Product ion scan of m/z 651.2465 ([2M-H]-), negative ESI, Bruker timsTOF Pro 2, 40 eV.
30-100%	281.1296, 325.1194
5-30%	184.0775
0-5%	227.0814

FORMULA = C18H18N2O4
GROUPS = carboxylic acid; amide; methoxy; benzene ring; pyridine; pyrrolidine
SMILES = c1(-c2ccc(OC)cc2)cncc(C(=O)N2CCC(C(=O)O)C2)c1
